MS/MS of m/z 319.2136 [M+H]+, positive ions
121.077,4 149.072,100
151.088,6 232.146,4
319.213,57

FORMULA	C17H26N4O2
FRAGMENTS	232.146 C13H18N3O+, 151.088 C8H11N2O+, 149.072 C8H9N2O+, 121.077 C7H9N2+
SMILES	C1CC(N2CCOCC2)C(C)N1C(=O)c1cn(C)nc1C1CC1
INSTRUMENT	Bruker timsTOF Pro 2
COLLISION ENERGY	20 eV
CCS	178.8
